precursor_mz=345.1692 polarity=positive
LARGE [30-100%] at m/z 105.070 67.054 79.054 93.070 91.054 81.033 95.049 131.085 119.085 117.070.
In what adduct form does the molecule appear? [M+H-H2O]+. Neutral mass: 362.1729. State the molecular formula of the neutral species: C20H26O6. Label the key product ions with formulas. 105.070 C8H9+, 93.070 C7H9+, 91.054 C7H7+, 79.054 C6H7+, 67.054 C5H7+. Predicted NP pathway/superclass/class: Terpenoids / Diterpenoids / Colensane and Clerodane diterpenoids. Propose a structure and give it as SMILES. CC1CC(O)C23COC(O)C2CCCC3C12CC(c1ccoc1)OC2=O. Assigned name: Teukotschyn. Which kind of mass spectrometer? Orbitrap ID-X. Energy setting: NCE 60%.
